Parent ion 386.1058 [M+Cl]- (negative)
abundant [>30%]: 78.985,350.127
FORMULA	C15H21N5O3S
SMILES	Cc1cc(-c2ccncc2)nn1CCNC(=O)CN(C)S(C)(=O)=O
INSTRUMENT	Orbitrap ID-X
COLLISION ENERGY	NCE 20
